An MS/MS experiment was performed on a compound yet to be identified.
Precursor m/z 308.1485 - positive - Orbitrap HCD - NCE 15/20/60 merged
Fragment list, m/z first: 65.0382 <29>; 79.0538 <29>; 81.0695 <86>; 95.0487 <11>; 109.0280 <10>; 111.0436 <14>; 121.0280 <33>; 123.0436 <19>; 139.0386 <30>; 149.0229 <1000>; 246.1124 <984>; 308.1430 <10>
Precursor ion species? [M+H]+. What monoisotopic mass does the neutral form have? 307.1420. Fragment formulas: 246.1124 C14H16NO3+, 149.0229 C8H5O3+, 81.0695 C6H9+. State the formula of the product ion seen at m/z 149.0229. C8H5O3+. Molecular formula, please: C16H21NO5. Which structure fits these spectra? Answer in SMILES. O=C(NCC1(OCCO)CCCC1)c1ccc2c(c1)OCO2.
